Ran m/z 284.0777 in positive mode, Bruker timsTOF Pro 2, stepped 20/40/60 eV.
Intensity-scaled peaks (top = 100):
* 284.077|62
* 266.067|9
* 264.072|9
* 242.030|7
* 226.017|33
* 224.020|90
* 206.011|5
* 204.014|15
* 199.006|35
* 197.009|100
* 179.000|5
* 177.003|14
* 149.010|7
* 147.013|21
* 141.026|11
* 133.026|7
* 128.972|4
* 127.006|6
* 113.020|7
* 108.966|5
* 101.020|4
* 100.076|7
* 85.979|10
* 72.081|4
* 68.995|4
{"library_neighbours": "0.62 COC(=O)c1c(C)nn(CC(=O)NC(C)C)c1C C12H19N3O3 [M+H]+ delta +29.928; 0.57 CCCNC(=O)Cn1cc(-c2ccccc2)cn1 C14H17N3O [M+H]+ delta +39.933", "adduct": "[M+H]+", "candidate_formulas": "C10H13ClF3N3O (+1.8 ppm), C12H13NO7 (+4.3 ppm), C11H6FN9 (-9.2 ppm); 32 CHNOPSFCl formulas within 10 ppm", "formula": "C10H13ClF3N3O", "fragments": "264.072 C10H13ClF2N3O+; 224.020 C7H6ClF3N3+; 204.014 C7H5ClF2N3+; 197.009 C6H5ClF3N2+; 177.003 C6H4ClF2N2+; 147.013 C5H5ClFN2+; 141.026 C6H3F2N2+; 100.076 C5H10NO+", "smiles": "CCCNC(=O)Cn1nc(C(F)(F)F)c(Cl)c1C"}
